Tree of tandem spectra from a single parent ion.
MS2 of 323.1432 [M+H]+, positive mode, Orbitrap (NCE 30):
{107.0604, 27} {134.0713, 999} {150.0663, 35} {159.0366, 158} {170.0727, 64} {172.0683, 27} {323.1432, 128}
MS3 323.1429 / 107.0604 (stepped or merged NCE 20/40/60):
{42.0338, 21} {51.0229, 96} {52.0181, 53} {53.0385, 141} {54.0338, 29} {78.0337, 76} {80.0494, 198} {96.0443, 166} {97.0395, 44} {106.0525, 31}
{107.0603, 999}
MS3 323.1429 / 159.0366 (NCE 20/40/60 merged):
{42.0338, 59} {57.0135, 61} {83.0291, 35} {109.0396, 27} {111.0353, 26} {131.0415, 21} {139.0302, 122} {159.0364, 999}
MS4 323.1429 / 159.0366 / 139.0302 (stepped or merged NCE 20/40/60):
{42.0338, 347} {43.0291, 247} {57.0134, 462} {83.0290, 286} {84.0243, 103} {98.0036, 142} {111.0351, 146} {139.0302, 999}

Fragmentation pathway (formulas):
C14H17F2N6O+, minus C8H10F2N4O gives C6H7N2+
C14H17F2N6O+, minus C8H12N4 gives C6H5F2N2O+, minus FH gives C6H4FN2O+
formula: C14H16F2N6O
smiles: CN(C(=O)c1cn(C)nc1C(F)F)C1CN(c2cnccn2)C1
